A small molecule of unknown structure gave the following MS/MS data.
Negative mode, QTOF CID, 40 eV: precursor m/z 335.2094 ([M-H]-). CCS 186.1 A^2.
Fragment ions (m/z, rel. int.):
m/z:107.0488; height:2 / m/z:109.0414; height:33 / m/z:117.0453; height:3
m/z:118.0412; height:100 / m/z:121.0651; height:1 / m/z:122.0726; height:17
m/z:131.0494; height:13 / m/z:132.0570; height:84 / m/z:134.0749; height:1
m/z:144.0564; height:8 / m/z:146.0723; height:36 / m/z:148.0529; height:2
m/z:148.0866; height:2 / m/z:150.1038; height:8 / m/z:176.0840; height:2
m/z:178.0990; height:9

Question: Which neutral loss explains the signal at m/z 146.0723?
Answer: C9H19NO3
Question: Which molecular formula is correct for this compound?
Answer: C17H28N4O3
Question: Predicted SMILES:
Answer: CCOCC(NC(=O)Nc1cccnc1N1CCOCC1)C(C)C
